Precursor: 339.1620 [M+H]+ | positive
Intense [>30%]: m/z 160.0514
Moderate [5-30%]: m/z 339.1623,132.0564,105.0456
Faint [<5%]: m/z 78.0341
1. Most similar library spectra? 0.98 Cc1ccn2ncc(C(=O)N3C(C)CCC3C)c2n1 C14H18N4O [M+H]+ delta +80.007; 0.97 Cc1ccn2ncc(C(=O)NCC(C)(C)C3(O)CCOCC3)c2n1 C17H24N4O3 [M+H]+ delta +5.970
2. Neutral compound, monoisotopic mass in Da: 338.1543
3. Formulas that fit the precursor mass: C19H19FN4O (+1.3 ppm), C11H26N6O2S2 (-3.4 ppm), C17H24FN2O2P (-3.6 ppm), C21H22O4 (+8.6 ppm); 49 CHNOPSFCl formulas within 10 ppm
4. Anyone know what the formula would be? C19H19FN4O
5. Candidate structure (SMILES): Cc1ccn2ncc(C(=O)N3CCCC3Cc3cccc(F)c3)c2n1
6. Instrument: Bruker timsTOF Pro 2
7. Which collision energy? 20/40/60 eV combined
8. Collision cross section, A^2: 174.7
